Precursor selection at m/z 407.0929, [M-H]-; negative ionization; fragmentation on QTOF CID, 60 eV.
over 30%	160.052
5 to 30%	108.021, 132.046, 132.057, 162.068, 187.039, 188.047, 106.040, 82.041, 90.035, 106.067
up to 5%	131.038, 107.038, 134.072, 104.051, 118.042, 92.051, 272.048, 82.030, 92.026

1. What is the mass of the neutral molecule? 408.0989
2. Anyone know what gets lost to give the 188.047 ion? C12H10ClNO
3. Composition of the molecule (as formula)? C21H17ClN4O3
4. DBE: 15
5. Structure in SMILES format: Cc1[nH]c2ccnn2c(=O)c1CC(=O)Nc1ccc(Oc2ccccc2Cl)cc1
